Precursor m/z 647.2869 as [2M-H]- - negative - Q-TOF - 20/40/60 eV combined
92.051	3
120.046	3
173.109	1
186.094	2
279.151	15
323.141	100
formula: C19H20N2O3
precursor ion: C38H39N4O6-
fragments: 323.141 C19H19N2O3-, 279.151 C18H19N2O-, 120.046 C7H6NO-, 92.051 C6H6N-
smiles: c1(C(=O)N2CCCC(Nc3ccccc3)C2)cccc(C(=O)O)c1
